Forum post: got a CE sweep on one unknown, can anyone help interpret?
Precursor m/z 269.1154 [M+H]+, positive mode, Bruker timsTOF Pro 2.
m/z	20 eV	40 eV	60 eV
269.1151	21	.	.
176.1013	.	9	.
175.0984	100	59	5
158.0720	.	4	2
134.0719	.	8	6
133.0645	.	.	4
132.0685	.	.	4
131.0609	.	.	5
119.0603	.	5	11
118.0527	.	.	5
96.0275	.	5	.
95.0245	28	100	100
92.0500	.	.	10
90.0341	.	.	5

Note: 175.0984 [C9H11N4+] is the top peak at low CE, replaced by 95.0245 [C4H3N2O+] once the energy is high.
fragments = 175.0984 C9H11N4+; 95.0245 C4H3N2O+; 92.0500 C6H6N+
formula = C13H12N6O
smiles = Cn1cnc(-c2cccc(NC(=O)c3cc[nH]n3)c2)n1
name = N-[3-(1-methyl-1H-1,2,4-triazol-3-yl)phenyl]-1H-pyrazole-3-carboxamide
